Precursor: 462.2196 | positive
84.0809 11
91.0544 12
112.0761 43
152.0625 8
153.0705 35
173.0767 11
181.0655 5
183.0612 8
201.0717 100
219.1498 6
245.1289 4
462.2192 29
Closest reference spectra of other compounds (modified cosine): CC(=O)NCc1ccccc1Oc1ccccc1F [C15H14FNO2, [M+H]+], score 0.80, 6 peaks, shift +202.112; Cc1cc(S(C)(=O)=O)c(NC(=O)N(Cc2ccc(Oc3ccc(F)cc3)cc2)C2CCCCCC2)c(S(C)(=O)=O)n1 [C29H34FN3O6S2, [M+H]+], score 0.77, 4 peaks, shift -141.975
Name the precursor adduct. [M+H]+
Monoisotopic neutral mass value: 461.2115
Formulas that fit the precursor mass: C27H28FN3O3 (+1.9 ppm), C24H32FN3O3S (-5.5 ppm), C16H32N9O3PS (+8.0 ppm); 162 CHNOPSFCl formulas within 10 ppm
Which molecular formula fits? C27H28FN3O3
Fragment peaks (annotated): 201.0717 C13H10FO+; 173.0767 C12H10F+; 112.0761 C6H10NO+; 91.0544 C7H7+; 84.0809 C5H10N+
Structure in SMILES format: c1cccc(CNC(=O)N2CCC(C(=O)NCc3ccccc3)CC2)c1Oc1ccc(F)cc1
Instrument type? Bruker timsTOF Pro 2
Energy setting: 20/40/60 eV combined
CCS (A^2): 210.9
